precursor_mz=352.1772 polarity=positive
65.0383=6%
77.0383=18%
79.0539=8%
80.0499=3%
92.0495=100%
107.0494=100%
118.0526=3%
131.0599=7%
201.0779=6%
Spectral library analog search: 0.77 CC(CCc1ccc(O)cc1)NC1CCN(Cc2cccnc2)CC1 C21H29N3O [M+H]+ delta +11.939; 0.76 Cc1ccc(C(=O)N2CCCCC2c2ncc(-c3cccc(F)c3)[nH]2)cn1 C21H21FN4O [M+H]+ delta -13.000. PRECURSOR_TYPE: [M+H]+. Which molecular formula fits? C19H21N5O2. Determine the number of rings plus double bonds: 12. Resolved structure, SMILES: CC(Cc1cccc(O)c1)NC(=O)Nc1ccn(Cc2ccccn2)n1. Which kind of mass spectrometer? Bruker timsTOF Pro 2. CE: 60 eV. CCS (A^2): 180.5.
